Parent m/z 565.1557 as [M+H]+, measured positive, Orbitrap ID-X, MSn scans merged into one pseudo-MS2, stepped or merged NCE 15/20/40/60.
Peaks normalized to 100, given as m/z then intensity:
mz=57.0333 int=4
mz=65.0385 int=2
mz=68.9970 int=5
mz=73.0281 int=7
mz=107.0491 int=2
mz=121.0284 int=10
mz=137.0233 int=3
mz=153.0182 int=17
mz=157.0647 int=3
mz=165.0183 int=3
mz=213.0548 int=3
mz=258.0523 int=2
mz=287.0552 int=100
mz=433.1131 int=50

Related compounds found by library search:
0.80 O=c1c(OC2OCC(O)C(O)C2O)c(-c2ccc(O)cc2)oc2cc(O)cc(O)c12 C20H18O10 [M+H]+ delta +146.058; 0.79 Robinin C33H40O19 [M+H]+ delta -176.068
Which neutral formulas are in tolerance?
C14H35Cl2FN8O6S2 (+0.4 ppm), C18H34FN4O9PS2 (-0.8 ppm), C26H28O14 (+0.9 ppm); 377 CHNOPSFCl formulas within 5 ppm
Give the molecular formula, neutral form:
C26H28O14
Can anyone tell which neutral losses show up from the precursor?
C5H8O4 (an anhydropentose) to 433.1131
Which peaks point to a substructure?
153.0182 = flavonoid A-ring RDA ion (1,3A+)
Superclass/class:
Phenylpropanoids and polyketides > Flavonoids > Flavonoid glycosides
Classify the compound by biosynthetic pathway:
Shikimates and Phenylpropanoids; Flavonoids
SMILES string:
C1(O)C(O)COC(Oc2c(-c3ccc(O)cc3)oc3cc(OC4OC(C)C(O)C(O)C4O)cc(O)c3c2=O)C1O
Annotated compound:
Kaenpferol 3-xyloside 7-rhamnoside
The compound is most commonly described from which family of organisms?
Fabaceae
